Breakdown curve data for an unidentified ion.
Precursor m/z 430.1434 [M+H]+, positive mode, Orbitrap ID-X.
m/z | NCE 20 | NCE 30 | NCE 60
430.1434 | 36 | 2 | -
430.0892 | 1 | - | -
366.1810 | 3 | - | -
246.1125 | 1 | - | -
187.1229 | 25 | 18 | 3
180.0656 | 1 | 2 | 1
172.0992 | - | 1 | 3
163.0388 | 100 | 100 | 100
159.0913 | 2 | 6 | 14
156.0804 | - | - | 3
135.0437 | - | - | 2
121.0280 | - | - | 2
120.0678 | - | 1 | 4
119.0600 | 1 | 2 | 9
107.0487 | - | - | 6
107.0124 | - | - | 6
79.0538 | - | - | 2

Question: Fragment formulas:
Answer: 187.1229 C12H15N2+, 163.0388 C9H7O3+, 159.0913 C10H11N2+
Question: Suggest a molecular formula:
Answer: C21H23N3O5S
Question: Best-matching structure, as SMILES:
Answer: CN1c2ccccc2N(C2CCN(C(=O)c3cccc4c3OCCO4)CC2)S1(=O)=O
